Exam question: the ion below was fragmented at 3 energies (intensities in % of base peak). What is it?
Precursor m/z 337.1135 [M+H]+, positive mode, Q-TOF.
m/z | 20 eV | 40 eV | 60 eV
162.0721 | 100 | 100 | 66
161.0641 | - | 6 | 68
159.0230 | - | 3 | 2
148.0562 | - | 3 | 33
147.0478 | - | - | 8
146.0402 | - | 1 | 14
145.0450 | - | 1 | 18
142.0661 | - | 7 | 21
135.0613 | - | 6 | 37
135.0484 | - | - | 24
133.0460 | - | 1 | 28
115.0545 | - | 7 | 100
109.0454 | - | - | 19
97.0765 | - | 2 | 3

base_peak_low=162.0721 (C10H9FN+); base_peak_high=115.0545 (C9H7+)
{"fragments": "162.0721 C10H9FN+, 148.0562 C9H7FN+, 146.0402 C9H5FN+, 145.0450 C10H6F+, 133.0460 C9H6F+, 115.0545 C9H7+, 109.0454 C7H6F+", "formula": "C15H17FN4O2S", "smiles": "c1cc(F)cc2c(CCNS(=O)(=O)c3cnn(CC)c3)c[nH]c12"}
